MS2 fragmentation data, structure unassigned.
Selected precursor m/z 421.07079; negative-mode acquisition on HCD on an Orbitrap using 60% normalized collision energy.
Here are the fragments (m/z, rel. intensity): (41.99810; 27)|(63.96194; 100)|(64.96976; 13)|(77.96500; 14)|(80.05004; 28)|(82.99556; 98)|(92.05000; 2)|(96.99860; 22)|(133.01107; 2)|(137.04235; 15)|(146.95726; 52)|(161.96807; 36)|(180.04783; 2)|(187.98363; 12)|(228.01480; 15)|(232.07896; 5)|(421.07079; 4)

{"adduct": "[M-H]-", "formula": "C19H22N2O3S3", "groups": "amide, sulfonamide, piperidine, pyrrolidine, thiophene", "smiles": "O=C(c1cc2c(s1)CCCC2)N1CC2CC1CC2NS(=O)(=O)c1cccs1", "name": "N-[2-(4,5,6,7-TETRAHYDRO-1-BENZOTHIOPHENE-2-CARBONYL)-2-AZABICYCLO[2.2.1]HEPTAN-5-YL]THIOPHENE-2-SULFONAMIDE"}
